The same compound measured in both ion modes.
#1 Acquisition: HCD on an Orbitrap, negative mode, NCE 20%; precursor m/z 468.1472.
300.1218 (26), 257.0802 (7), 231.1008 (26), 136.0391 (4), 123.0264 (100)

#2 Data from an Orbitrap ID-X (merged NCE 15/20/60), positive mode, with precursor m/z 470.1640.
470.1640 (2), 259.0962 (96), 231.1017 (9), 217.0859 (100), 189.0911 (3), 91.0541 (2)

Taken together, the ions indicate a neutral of 469.1545 from 468.1472 as [M-H]-; 469.1567 from 470.1640 as [M+H]+.
- Top-ranked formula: C25H27NO6S
- Which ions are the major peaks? from the [M-H]- precursor, 300.1218 C17H18NO4-, 257.0802 C15H13O4-, 231.1008 C14H15O3-, 123.0264 C7H7S-
- Class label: Organic acids and derivatives / Carboxylic acids and derivatives
- Library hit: EiM07-20368
- 2D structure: COc1ccc2c(C)c(CCC(=O)NC(CSCc3ccccc3)C(=O)O)c(=O)oc2c1C
